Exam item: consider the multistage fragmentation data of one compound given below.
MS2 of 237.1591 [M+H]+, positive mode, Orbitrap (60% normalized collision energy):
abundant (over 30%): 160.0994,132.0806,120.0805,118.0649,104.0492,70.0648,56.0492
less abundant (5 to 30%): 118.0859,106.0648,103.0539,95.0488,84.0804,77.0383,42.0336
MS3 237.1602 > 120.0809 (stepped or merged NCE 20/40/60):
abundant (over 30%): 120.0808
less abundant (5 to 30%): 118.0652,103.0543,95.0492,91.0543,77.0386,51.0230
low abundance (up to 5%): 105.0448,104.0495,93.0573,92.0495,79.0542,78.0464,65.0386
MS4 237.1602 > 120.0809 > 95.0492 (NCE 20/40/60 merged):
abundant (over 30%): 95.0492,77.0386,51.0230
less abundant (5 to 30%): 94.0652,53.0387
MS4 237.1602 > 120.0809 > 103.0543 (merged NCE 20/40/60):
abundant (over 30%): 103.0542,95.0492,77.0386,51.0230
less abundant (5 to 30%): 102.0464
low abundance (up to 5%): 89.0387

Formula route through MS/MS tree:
C13H21N2O2+ -(C5H11NO2)-> C8H10N+ -(H3N)-> C8H7+
FORMULA	C13H20N2O2
SMILES	c1cccc(N2CCN(CC(O)CO)CC2)c1
